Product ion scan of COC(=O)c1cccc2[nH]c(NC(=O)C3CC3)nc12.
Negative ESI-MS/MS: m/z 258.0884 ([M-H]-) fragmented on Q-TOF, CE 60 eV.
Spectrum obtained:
0-5%: m/z 104.037 129.030 157.025 216.042
5-30%: m/z 88.020 129.034 130.040 156.020 157.029 158.036
30-100%: m/z 115.030 131.048
